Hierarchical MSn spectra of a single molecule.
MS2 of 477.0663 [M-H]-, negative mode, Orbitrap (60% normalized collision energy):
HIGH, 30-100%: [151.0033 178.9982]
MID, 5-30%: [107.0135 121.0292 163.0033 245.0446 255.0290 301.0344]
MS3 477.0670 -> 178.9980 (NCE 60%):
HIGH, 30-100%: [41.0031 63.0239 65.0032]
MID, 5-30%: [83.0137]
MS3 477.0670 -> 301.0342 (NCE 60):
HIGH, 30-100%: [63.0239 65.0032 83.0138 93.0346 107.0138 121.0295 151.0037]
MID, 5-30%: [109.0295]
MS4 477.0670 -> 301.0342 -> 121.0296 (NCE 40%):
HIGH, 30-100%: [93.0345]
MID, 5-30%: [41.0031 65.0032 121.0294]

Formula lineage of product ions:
C21H17O13- -(C6H8O6)-> C15H9O7-
Formula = C21H18O13
Class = Phenylpropanoids and polyketides > Flavonoids > Flavonoid glycosides
Name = quercetin 3-O-glucuronide
Smiles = c1(O)cc(O)cc2oc(-c3ccc(O)c(O)c3)c(OC3OC(C(=O)O)C(O)C(O)C3O)c(=O)c12
Reported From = Vitis vinifera, Betula pendula, Reynoutria japonica and others
